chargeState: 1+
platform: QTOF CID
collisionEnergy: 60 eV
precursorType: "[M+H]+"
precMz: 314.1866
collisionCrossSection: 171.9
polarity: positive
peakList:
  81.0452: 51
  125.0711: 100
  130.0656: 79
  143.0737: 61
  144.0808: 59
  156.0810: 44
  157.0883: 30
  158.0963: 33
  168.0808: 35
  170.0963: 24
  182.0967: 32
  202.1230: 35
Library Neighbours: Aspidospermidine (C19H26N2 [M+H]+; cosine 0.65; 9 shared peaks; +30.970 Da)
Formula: C18H23N3O2
Fragments: 202.1230 C13H16NO+, 168.0808 C12H10N+, 156.0810 C11H10N+, 144.0808 C10H10N+, 143.0737 C10H9N+, 130.0656 C9H8N+, 125.0711 C6H9N2O+, 81.0452 C4H5N2+
Smiles: OC(CN1CC2(CCOCC2)c2ccccc21)Cn1cccn1
